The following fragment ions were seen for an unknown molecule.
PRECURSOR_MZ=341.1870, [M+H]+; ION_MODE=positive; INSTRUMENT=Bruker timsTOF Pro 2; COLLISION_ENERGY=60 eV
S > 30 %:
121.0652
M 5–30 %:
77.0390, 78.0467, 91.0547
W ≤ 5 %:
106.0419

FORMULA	C20H24N2O3
GROUPS	amide; methoxy; tertiary amine; benzene ring; piperazine; furan
SMILES	N1(Cc2ccc(OC)cc2)CCN(C(=O)C2CC2c2ccco2)CC1
NAME	1-[2-(furan-2-yl)cyclopropanecarbonyl]-4-[(4-methoxyphenyl)methyl]piperazine
